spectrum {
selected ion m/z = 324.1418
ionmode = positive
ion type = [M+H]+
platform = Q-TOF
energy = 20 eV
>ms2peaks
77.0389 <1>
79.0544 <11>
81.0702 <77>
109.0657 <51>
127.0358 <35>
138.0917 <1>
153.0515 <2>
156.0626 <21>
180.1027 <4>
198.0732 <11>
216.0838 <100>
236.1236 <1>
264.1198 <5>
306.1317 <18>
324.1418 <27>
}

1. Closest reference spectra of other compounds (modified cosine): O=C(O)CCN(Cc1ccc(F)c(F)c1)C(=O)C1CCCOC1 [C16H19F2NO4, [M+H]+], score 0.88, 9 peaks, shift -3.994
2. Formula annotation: C17H19F2NO3
3. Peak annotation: 216.0838 C10H12F2NO2+; 127.0358 C7H5F2+; 81.0702 C6H9+
4. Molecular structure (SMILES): O=C(O)CCN(Cc1ccc(F)c(F)c1)C(=O)C1CC1C1CC1
